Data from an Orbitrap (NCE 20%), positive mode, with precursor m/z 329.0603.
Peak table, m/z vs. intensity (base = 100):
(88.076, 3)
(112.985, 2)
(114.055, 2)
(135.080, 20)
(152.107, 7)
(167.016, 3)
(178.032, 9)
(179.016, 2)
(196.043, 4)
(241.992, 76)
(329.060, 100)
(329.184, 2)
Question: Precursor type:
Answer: [M+H]+
Question: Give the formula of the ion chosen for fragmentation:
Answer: C12H18BrN4O2+
Question: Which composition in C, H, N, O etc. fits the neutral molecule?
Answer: C12H17BrN4O2
Question: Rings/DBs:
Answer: 6
Question: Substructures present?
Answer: urea; morpholine; pyrazole; aryl bromide
Question: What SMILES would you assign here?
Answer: O=C(N1CCOCC1)N1CC(Cn2cc(Br)cn2)C1
